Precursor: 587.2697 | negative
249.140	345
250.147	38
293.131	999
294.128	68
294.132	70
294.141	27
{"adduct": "[2M-H]-", "formula": "C15H19FN2O3", "fragments": "293.131 C15H18FN2O3-", "instrument": "Bruker timsTOF Pro 2", "collision_energy": "40 eV", "ccs": "235.8"}
